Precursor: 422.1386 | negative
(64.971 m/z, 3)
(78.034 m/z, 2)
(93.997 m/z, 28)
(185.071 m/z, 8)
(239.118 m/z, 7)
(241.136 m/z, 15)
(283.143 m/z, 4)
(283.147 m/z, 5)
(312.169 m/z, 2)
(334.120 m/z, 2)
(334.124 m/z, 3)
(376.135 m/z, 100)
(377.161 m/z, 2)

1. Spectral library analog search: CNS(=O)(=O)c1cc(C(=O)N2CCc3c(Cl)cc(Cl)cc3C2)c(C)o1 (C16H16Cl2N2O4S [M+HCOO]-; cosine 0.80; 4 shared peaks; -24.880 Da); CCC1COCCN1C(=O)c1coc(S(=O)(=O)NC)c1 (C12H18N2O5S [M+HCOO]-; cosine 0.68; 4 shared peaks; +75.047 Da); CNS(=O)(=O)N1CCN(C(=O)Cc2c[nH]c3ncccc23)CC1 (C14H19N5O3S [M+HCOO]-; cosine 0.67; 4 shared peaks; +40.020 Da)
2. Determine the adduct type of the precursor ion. [M+HCOO]-
3. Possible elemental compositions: C18H23N3O4S (-1.4 ppm), C18H29ClFNS2 (-2.7 ppm), C14H19N9O2S (+5.7 ppm), C12H25F2N3O6S (-7.5 ppm); 101 CHNOPSFCl formulas within 10 ppm
4. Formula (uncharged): C18H23N3O4S
5. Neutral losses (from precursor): CH2O2 (formic acid from the adduct) to 376.135
6. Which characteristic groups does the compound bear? amide; sulfonamide; pyridine; furan
7. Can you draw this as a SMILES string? CNS(=O)(=O)c1cc(C(=O)N2CCCCCC2c2ccncc2)c(C)o1
8. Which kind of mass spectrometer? Bruker timsTOF Pro 2
9. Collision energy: 20/40/60 eV combined
10. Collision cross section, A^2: 190.6
